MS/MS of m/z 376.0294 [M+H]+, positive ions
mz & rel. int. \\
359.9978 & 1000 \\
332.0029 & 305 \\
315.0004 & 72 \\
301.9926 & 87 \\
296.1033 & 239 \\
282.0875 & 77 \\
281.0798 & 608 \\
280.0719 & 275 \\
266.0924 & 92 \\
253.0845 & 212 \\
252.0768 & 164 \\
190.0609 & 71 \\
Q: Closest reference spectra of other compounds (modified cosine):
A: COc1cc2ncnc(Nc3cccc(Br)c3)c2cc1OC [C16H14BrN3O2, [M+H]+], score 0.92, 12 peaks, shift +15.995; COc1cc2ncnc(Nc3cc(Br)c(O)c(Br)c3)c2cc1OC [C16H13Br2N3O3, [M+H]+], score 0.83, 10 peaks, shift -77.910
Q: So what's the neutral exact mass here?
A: 375.0219
Q: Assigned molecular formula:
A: C16H14BrN3O3
Q: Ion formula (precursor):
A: C16H15BrN3O3+
Q: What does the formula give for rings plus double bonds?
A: 11
Q: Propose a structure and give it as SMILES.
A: COc1cc2ncnc(Nc3ccc(O)c(Br)c3)c2cc1OC
Q: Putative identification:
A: WHI-P154
Q: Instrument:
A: Orbitrap ID-X
Q: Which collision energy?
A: 60% (normalized)
